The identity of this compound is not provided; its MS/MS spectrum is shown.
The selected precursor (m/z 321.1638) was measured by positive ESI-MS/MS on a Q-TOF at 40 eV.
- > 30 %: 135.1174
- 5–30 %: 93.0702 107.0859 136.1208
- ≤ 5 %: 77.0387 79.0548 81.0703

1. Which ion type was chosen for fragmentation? [M+H]+
2. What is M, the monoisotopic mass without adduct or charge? 320.1558
3. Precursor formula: C17H25N2O2S+
4. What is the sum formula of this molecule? C17H24N2O2S
5. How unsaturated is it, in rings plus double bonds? 7
6. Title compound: N-(adamantan-1-yl)-2-{[(5-methyl-1,2-oxazol-3-yl)methyl]sulfanyl}acetamide
7. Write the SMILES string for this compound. Cc1cc(CSCC(=O)NC23CC4CC(CC(C4)C2)C3)no1
